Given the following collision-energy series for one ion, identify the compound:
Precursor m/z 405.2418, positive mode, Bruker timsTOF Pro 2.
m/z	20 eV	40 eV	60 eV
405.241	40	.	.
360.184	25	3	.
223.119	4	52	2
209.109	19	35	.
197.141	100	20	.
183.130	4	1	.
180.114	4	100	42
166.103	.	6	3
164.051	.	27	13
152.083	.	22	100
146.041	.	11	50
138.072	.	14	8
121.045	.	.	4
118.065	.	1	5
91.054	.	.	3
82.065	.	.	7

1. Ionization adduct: [M+H]+
2. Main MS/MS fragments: 360.184 C18H23FN5O2+; 223.119 C10H15N4O2+; 209.109 C11H14FN2O+; 164.051 C9H7FNO+; 146.041 C9H5FN+; 138.072 C8H9FN+
3. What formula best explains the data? C20H29FN6O2
4. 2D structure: CN(C)C(CNC(=O)NCCCn1nc2n(c1=O)CCCC2)c1cccc(F)c1
